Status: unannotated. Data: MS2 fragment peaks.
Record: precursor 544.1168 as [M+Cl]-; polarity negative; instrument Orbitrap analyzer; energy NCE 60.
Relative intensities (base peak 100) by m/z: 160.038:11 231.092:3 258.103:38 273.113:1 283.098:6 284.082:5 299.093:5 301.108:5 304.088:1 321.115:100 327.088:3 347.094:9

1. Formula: C26H19F4N5O2
2. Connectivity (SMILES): Cc1cnc(-c2ccc(-c3ccc(NC(=O)Nc4cccc(C(F)(F)F)c4)cc3F)c3c2C(=O)NC3)[nH]1
